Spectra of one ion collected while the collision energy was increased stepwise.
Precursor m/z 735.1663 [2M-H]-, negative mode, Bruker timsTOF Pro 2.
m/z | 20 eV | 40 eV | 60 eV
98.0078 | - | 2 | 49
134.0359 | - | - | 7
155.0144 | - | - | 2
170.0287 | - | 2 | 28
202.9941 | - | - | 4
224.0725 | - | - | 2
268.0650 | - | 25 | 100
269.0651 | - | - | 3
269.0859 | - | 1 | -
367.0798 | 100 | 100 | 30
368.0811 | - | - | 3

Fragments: 268.0650 C12H14NO4S-; 170.0287 C7H8NO2S-; 98.0078 C4H4NS-
Formula: C16H20N2O4S2
Smiles: CCC(C)(NS(=O)(=O)Cc1cccc(C(=O)O)c1)c1nc(C)cs1
